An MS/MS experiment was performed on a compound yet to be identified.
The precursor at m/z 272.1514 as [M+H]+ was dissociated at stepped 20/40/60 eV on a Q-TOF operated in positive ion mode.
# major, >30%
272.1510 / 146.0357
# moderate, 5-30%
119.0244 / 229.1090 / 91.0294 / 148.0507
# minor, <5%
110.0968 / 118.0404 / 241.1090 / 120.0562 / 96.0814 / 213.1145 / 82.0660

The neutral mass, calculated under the [M+H]+ assumption, is 272.1514 - 1.0073 = 271.1441 Da.
There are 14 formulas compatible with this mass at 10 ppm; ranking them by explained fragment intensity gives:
C14H17N5O +3.0 ppm, 99%
C6H19ClFN9 +1.9 ppm, 36%
C11H18FN5O2 -1.2 ppm, 31%
Evidence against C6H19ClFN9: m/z 110.0968 is matched only by C7H12N+ from C14H17N5O.
Most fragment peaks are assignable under C14H17N5O, so it is kept (+3.0 ppm, RDBE 9).
Fragments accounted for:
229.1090 C12H13N4O+, loss of C2H5N
148.0507 C7H6N3O+, loss of C7H12N2
146.0357 C7H4N3O+, loss of C7H14N2
118.0404 C6H4N3+, loss of C8H14N2O
110.0968 C7H12N+, loss of C7H6N4O
Fragment-to-structure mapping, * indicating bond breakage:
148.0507 *C(=O)c1ccc2nncn2c1
146.0357 *C(=O)c1ccc2nncn2c1
118.0404 *c1ccc2nncn2c1
110.0968 *CCC1(C*)CN(C)C1
Our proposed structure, CN1CC2(CCN(C(=O)c3ccc4nncn4c3)C2)C1, matches the formula C14H17N5O.
